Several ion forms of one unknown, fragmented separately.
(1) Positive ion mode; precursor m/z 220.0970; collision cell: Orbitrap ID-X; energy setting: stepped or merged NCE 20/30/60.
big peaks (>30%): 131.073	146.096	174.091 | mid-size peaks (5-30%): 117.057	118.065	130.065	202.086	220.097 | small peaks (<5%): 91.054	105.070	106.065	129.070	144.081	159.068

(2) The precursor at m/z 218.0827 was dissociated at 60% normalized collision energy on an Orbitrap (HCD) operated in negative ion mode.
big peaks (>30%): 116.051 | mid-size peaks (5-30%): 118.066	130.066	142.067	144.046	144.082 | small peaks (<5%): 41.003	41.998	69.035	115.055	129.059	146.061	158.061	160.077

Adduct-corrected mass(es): 219.0897 from 220.0970 as [M+H]+; 219.0900 from 218.0827 as [M-H]-.
Which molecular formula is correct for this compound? C12H13NO3. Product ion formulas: from the [M+H]+ precursor, 174.091 C11H12NO+, 146.096 C10H12N+, 131.073 C9H9N+, 130.065 C9H8N+, 118.065 C8H8N+. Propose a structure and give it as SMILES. C1CC(=O)N(CC(=O)O)c2ccccc2C1.
